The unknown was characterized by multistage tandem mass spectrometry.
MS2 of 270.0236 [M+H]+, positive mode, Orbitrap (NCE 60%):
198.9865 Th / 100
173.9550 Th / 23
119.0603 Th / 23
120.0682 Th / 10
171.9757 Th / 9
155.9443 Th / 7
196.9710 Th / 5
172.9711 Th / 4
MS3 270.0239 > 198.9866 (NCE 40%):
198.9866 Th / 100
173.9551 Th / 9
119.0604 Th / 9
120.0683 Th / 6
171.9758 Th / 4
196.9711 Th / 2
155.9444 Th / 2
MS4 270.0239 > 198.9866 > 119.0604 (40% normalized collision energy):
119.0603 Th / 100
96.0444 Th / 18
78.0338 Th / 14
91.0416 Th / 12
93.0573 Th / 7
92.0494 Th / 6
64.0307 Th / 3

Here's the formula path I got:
C10H13BrN3O+ -(C3H5NO)-> C7H8BrN2+ -(BrH)-> C7H7N2+
FORMULA	C10H12BrN3O
SMILES	CC1C(=O)NCCN1c1ccc(Br)cn1
